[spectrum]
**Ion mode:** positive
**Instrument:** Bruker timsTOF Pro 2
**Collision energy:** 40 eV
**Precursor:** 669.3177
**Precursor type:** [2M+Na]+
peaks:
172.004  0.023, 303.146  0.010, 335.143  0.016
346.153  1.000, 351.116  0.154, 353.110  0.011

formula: C19H21N3O2
